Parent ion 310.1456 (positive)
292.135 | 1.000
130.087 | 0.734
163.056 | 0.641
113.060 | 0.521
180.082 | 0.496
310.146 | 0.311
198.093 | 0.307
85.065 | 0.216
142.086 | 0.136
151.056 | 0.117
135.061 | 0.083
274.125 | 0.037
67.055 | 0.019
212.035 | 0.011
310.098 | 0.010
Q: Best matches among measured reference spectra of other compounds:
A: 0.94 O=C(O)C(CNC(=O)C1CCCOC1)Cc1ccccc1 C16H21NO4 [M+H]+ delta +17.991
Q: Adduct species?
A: [M+H]+
Q: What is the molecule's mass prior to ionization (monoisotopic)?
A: 309.1376
Q: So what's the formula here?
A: C16H20FNO4
Q: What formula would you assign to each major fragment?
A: 292.135 C16H19FNO3+, 180.082 C10H11FNO+, 163.056 C10H8FO+, 130.087 C6H12NO2+, 113.060 C6H9O2+
Q: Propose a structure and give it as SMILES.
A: O=C(O)C(CNC(=O)C1CCCOC1)Cc1cccc(F)c1
Q: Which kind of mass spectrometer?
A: Bruker timsTOF Pro 2
Q: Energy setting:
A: 20 eV
Q: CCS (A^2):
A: 167.9
